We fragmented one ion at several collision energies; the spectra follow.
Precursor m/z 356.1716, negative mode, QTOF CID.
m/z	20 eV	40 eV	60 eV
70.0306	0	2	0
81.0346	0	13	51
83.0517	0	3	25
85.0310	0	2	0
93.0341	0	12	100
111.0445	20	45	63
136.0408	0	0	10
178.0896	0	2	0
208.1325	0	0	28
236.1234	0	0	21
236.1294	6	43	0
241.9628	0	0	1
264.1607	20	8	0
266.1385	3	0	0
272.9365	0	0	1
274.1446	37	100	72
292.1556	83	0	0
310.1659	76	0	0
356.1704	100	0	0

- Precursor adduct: [M+HCOO]-
- Annotate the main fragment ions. 310.1659 C16H24NO5-, 292.1556 C16H22NO4-, 274.1446 C16H20NO3-, 264.1607 C15H22NO3-, 236.1294 C13H18NO3-, 208.1325 C12H18NO2-, 111.0445 C6H7O2-, 93.0341 C6H5O-
- Formula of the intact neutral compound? C16H25NO5
- What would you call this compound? (3R,4S,5R)-3,4,5-trihydroxy-N-{6-oxaspiro[4.5]decan-9-yl}cyclohex-1-ene-1-carboxamide
- Give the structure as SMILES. O=C(NC1CCOC2(CCCC2)C1)C1=CC(O)C(O)C(O)C1
